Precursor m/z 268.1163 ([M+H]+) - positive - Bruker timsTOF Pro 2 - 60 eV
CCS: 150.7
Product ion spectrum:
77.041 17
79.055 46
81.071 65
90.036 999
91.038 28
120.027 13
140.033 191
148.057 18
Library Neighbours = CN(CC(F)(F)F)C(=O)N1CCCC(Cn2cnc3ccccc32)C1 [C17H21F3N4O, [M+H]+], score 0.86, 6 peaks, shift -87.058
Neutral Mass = 267.1082
Formula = C11H16F3NO3
Precursor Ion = C11H17F3NO3+
Fragments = 140.033 C4H5F3NO+, 81.071 C6H9+
Smiles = C(N(C)C(=O)C1CCCC(C(=O)O)C1)C(F)(F)F
